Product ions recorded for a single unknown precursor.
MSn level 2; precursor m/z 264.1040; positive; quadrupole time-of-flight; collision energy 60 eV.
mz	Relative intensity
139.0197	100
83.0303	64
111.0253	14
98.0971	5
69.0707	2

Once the [M+H-NH3]+ adduct is accounted for, M = 264.1040 + 16.0193 = 280.1233 Da.
Within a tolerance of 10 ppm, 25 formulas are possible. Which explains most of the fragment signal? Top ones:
C11H18F2N2O4 -0.7 ppm, 100%
C7H17FN8OS +1.0 ppm, 100%
C14H17FN2O3 +3.4 ppm, 100%
C9H18ClFN6O +6.5 ppm, 100%
C7H14F2N8O2 +8.9 ppm, 100%
Candidates C14H17FN2O3 and C11H18F2N2O4 explain the spectrum equally; C14H17FN2O3 is correct (+3.4 ppm, RDBE 7).
Working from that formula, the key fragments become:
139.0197 C7H4FO2+, loss of C7H11NO
111.0253 C6H4FO+, loss of C8H11NO2
98.0971 C6H12N+, loss of C8H3FO3
83.0303 C5H4F+, loss of C9H11NO3
The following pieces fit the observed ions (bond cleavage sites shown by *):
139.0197 *C(=O)c1c(O)cccc1F
111.0253 *c1c(O)cccc1F
98.0971 *CN(*)C1CCCC1
Correct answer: C1(N(CC(N)=O)C(=O)c2c(O)cccc2F)CCCC1 with formula C14H17FN2O3
